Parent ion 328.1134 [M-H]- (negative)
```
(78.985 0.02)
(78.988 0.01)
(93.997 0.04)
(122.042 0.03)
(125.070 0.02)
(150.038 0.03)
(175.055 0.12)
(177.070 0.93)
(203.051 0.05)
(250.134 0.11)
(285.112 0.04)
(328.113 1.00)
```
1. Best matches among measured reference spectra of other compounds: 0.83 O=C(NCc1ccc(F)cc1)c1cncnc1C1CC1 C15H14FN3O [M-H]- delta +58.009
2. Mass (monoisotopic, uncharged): 329.1209
3. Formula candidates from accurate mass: C11H25Cl2N5S (-0.3 ppm), C14H20FN3O3S (-0.8 ppm), C14H17F6NO (-2.3 ppm), C11H18F3N3O5 (+2.5 ppm), C11H19ClF3N5O (-7.1 ppm); 56 CHNOPSFCl formulas within 10 ppm
4. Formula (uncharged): C14H20FN3O3S
5. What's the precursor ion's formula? C14H19FN3O3S-
6. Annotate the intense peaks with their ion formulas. 250.134 C13H17FN3O-; 177.070 C6H13N2O2S-; 93.997 CH4NO2S-
7. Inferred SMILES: CS(=O)(=O)N1CCC(CNC(=O)NCc2ccc(F)cc2)C1
8. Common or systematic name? 1-[(4-fluorophenyl)methyl]-3-[(1-methanesulfonylpyrrolidin-3-yl)methyl]urea
9. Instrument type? Bruker timsTOF Pro 2
10. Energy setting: 20 eV
11. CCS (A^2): 174.8
